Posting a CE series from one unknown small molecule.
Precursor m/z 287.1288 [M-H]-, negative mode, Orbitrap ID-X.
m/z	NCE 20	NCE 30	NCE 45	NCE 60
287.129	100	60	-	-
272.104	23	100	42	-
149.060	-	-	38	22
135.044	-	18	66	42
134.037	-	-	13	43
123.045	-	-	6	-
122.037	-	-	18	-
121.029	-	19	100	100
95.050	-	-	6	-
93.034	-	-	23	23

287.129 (C17H19O4-) is most intense at low collision energy but is overtaken by 121.029 (C7H5O2-) at high collision energy.
Best-fit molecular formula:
C17H20O4
Molecular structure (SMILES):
COc1ccc(CCC(O)c2cccc(O)c2)cc1OC
Title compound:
(R)-3-(3-(3,4-DIMETHOXYPHENYL)-1-HYDROXYPROPYL)PHENOL
